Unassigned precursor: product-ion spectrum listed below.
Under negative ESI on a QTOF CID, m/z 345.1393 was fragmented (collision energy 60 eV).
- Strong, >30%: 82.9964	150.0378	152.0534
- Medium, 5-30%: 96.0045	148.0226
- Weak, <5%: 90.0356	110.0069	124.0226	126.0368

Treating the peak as [M-H]- leaves a neutral of 345.1393 + 1.0073 = 346.1466 Da.
Elemental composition C17H22N4O2S (+0.7 ppm, RDBE 9), picked from 68 formulas within 10 ppm.
Annotated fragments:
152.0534 C8H10NS-, loss of C9H11N3O2
150.0378 C8H8NS-, loss of C9H13N3O2
148.0226 C8H6NS-, loss of C9H15N3O2
124.0226 C6H6NS-, loss of C11H15N3O2
96.0045 C5H4S-, loss of C12H17N4O2
90.0356 C6H4N-, loss of C11H17N3O2S
82.9964 C4H3S-, loss of C13H18N4O2
Everything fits Cn1nc(C2CCCO2)cc1NC(=O)N1CCCC1c1cccs1, a C17H22N4O2S molecule.
